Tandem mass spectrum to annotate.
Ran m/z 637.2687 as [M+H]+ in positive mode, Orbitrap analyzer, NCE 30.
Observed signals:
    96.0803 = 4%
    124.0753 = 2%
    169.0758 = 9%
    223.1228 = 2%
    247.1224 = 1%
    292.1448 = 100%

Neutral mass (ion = [M+H]+): 637.2687 - 1.0073 = 636.2614 Da.
Accurate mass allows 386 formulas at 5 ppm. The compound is C32H35F3N8OS (+1.2 ppm, 18 rings plus double bonds).
The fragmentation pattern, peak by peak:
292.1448 C18H18N3O+, loss of C14H18F3N5S
96.0803 C6H10N+, loss of C26H26F3N7OS
Fragmentation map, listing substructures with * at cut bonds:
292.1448 *Cc1ccc2c(cc(C#N)n2CC23CC(NC=O)(C2)C3)c1C
Taken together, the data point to CNc1nc(NC2CCN(Cc3ccc4c(cc(C#N)n4CC45CC(NC=O)(C4)C5)c3C)CC2)c2cc(CC(F)(F)F)sc2n1 (C32H35F3N8OS).
Assigned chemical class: Indoles and derivatives / N-alkylindoles
